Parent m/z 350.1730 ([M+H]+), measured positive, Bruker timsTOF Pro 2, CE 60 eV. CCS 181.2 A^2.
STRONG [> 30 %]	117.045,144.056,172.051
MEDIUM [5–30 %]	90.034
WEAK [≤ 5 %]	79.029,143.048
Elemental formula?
C18H19N7O
Molecular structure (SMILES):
O=C(c1ccc(-n2cccn2)nc1)N1CCCN(c2cccnn2)CC1
